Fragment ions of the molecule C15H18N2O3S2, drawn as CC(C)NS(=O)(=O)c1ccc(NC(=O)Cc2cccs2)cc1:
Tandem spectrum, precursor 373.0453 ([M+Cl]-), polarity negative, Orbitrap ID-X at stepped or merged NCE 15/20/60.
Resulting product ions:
msms = [(63.9619, 3), (92.0500, 3), (96.0031, 2), (97.0111, 7), (134.0242, 2), (159.0554, 3), (175.0869, 5), (196.0587, 9), (213.0691, 3), (239.0484, 23), (337.0686, 100)]
